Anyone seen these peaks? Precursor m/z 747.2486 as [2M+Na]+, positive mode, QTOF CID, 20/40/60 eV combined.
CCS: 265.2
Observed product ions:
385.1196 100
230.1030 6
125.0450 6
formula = C18H22N2O4S
groups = amide, alcohol, aniline nitrogen, sulfonamide, benzene ring
smiles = Cc1ccc(S(=O)(=O)N(CCC(=O)NCCO)c2ccccc2)cc1
